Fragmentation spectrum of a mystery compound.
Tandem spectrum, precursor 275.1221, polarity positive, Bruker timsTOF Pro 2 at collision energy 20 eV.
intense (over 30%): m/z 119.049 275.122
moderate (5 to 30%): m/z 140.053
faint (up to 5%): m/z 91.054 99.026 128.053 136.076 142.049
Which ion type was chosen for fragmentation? [M+H]+
Monoisotopic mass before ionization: 274.1140
Precursor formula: C15H19N2OS+
Which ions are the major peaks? 140.053 C7H10NS+, 119.049 C8H7O+
Precursor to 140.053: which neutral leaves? C8H9NO
Give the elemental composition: C15H18N2OS
SMILES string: Cc1ccc(C(=O)NCCc2sc(C)nc2C)cc1
